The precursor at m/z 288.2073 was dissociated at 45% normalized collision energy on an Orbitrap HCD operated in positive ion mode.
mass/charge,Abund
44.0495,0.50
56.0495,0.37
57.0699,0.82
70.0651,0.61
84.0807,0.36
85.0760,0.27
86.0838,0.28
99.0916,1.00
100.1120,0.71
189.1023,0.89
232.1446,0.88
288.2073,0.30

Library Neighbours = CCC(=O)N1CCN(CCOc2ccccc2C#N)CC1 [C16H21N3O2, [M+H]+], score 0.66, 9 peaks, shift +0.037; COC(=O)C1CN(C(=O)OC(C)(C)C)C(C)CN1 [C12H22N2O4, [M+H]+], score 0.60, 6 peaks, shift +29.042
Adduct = [M+H]+
Neutral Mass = 287.1998
Formula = C17H25N3O
Precursor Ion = C17H26N3O+
Fragments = 232.1446 C13H18N3O+, 189.1023 C11H13N2O+, 100.1120 C6H14N+, 99.0916 C5H11N2+, 57.0699 C4H9+
Diagnostic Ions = 57.0699 = butyl cation
Smiles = CC(C)CN1CCN(CCOc2cccc(C#N)c2)CC1
